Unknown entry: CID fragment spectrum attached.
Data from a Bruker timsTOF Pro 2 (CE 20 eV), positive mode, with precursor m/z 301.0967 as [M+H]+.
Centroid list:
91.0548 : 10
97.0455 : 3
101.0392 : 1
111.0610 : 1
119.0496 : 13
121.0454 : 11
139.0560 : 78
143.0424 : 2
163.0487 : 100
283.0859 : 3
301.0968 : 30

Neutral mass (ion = [M+H]+): 301.0967 - 1.0073 = 300.0894 Da.
Elemental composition C14H12F4N2O (+2.8 ppm, RDBE 8), picked from 51 formulas within 10 ppm.
Fragment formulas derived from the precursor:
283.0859 C14H11F4N2+, loss of water (H2O)
139.0560 C8H8FO+, loss of C6H5F3N2
119.0496 C8H7O+, loss of C6H6F4N2
Substructures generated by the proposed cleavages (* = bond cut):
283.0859 *CC(Nc1ccc(C(F)(F)F)cn1)c1cccc(F)c1
139.0560 *C(CO)c1cccc(F)c1
119.0496 *c1cccc(C(*)CO)c1
The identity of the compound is OCC(Nc1ccc(C(F)(F)F)cn1)c1cccc(F)c1, formula C14H12F4N2O.
